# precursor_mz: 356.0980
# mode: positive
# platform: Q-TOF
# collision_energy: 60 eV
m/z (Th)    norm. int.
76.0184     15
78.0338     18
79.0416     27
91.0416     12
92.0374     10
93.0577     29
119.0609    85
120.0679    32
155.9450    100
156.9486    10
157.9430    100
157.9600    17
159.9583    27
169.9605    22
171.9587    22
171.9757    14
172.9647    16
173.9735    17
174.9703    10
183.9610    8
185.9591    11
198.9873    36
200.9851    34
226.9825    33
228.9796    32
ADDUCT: [M+H]+
NEUTRAL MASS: 355.0895
FRAGMENTS: 226.9825 C8H8BrN2O+, 198.9873 C7H8BrN2+, 155.9450 C5H3BrN+, 119.0609 C7H7N2+, 93.0577 C6H7N+
FORMULA: C15H22BrN3O2
RDBE: 6
SMILES: COC1CCCN(C(=O)c2cc(Br)cnc2N(C)C)CC1
